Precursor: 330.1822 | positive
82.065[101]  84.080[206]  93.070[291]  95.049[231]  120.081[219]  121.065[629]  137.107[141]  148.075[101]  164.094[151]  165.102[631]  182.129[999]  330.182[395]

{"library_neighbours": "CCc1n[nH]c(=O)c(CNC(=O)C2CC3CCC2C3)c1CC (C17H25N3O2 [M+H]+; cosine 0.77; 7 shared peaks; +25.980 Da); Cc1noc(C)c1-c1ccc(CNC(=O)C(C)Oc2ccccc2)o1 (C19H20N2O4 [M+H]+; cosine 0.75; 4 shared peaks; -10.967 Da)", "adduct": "[M+H]+", "formula": "C18H23N3O3", "fragments": "182.129 C9H16N3O+; 165.102 C9H13N2O+; 164.094 C9H12N2O+; 121.065 C8H9O+; 120.081 C8H10N+; 95.049 C6H7O+; 93.070 C7H9+; 84.080 C5H10N+", "smiles": "Cc1c(C2CCN(C(=O)C(C)Oc3ccccc3)CC2)noc1N", "name": "1-[4-(5-AMINO-4-METHYL-1,2-OXAZOL-3-YL)PIPERIDIN-1-YL]-2-PHENOXYPROPAN-1-ONE", "instrument": "Orbitrap ID-X", "collision_energy": "merged NCE 20/30/60"}
